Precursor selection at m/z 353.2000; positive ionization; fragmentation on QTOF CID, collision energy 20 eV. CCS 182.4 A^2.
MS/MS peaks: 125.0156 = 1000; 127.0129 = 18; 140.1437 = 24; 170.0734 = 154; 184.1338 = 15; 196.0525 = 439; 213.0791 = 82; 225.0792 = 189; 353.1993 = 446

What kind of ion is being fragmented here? [M+H]+
Peak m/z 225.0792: C11H14ClN2O+
List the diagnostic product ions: 125.0156 = chlorobenzyl
Neutral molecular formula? C19H29ClN2O2
Substructures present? urea, benzene ring, aryl chloride
Give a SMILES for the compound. CCN(Cc1ccccc1Cl)C(=O)NCC1CCOC1C(C)(C)C
